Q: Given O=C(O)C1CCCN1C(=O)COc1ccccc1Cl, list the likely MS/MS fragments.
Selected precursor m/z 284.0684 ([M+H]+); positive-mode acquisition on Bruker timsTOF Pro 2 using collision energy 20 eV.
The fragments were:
strong (>30%): 210.069 [C11H13ClNO+] 238.064 [C12H13ClNO2+]
medium (5-30%): 70.067 [C4H8N+] 141.011 [C7H6ClO+] 284.069 [C13H15ClNO4+]
weak (<5%): 128.071 [C6H10NO2+] 156.066 [C7H10NO3+] 157.074 [C7H11NO3+]
